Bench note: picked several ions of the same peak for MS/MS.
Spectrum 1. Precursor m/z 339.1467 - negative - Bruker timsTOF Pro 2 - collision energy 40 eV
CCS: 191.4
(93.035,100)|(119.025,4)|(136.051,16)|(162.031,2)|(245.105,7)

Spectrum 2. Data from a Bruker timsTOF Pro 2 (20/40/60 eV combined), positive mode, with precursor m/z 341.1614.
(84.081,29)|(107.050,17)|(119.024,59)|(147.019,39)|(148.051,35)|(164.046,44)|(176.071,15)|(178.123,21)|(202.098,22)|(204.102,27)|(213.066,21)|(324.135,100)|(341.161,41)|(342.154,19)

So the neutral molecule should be 340.1540 from 339.1467 as [M-H]-, 340.1541 from 341.1614 as [M+H]+.
formula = C18H20N4O3
fragments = from the [M-H]- precursor, 245.105 C12H13N4O2-; 136.051 C6H6N3O-; 119.025 C6H3N2O-; 93.035 C6H5O-
smiles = NC(=O)c1ccc(NC(=O)N2CCC(Oc3ccccc3)CC2)cn1
name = 5-[(4-phenoxypiperidine-1-carbonyl)amino]pyridine-2-carboxamide
